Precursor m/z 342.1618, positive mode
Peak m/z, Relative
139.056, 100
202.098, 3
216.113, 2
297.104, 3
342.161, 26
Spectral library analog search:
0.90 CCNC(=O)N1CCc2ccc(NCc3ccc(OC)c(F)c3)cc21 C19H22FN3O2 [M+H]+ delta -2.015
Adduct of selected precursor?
[M+H]+
Elemental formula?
C19H20FN3O2
What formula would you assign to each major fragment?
297.104 C17H14FN2O2+; 202.098 C11H12N3O+; 139.056 C8H8FO+
SMILES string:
CCN(Cc1ccc(OC)c(F)c1)Cc1cc(=O)n2ccccc2n1
Which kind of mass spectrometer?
Bruker timsTOF Pro 2
CE:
20 eV
Collision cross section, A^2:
177.2
